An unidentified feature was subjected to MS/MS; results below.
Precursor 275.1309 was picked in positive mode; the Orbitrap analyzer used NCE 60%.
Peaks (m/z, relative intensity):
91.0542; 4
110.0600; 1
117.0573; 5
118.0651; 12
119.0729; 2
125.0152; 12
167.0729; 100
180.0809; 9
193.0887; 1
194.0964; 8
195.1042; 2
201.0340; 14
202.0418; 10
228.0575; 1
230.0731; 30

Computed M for [M+H]+: 275.1309 - 1.0073 = 274.1236
Within 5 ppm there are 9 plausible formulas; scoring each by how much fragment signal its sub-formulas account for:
C16H19ClN2 -0.2 ppm, 90%
C6H17ClF2N8 +1.3 ppm, 88%
C11H16F2N4O2 -1.9 ppm, 93%
Rather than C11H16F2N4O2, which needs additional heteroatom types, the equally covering C16H19ClN2 is selected (-0.2 ppm, RDBE 8).
Explained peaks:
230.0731 C14H13ClN+, loss of dimethylamine or ethylamine (C2H7N)
201.0340 C12H8ClN+, loss of C4H12N
167.0729 C12H9N+, loss of C4H11ClN
125.0152 C7H6Cl+, loss of C9H14N2; chlorobenzyl
118.0651 C8H8N+, loss of C8H12ClN
Answer: Dexchlorpheniramine; C16H19ClN2; CN(C)CCC(c1ccc(Cl)cc1)c1ccccn1
